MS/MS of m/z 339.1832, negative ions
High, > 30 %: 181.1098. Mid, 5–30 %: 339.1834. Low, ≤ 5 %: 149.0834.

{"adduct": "[M-H]-", "formula": "C19H24N4O2", "fragments": "181.1098 C8H13N4O-", "smiles": "COC1CC(c2nc(C)n[nH]2)N(C(=O)Cc2ccc3c(c2)CCC3)C1", "instrument": "Bruker timsTOF Pro 2", "collision_energy": "20 eV", "ccs": "194.1"}
